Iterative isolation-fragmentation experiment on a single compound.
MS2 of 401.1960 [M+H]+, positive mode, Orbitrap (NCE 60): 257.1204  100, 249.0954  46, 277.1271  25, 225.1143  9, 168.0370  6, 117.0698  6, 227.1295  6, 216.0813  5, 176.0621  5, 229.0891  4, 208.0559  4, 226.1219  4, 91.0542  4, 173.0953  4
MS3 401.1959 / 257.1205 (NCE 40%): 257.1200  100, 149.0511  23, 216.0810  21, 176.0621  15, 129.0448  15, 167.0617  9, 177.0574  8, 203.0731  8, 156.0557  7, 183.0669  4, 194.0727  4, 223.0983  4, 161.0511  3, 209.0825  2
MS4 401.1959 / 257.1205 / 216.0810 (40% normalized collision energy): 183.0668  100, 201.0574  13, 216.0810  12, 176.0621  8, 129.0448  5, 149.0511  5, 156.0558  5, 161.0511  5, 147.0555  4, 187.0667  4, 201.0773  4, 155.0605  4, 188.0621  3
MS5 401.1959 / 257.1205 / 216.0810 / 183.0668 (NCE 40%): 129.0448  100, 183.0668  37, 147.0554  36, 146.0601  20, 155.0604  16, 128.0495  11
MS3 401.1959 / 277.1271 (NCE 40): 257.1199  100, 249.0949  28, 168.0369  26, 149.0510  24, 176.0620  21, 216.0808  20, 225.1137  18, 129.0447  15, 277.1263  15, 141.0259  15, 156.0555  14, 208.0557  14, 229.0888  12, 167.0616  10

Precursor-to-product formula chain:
C22H24F3N4+, minus C8H10F2 gives C14H14FN4+, minus C3H5 gives C11H9FN4+, minus CH2F gives C10H7N4+
C22H24F3N4+, minus C8H9F gives C14H15F2N4+
Identify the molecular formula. C22H23F3N4
Which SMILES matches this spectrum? FC(F)(F)c1c(N2CCC(c3ccccc3)CC2)ccn2c(CC3CC3)nnc12
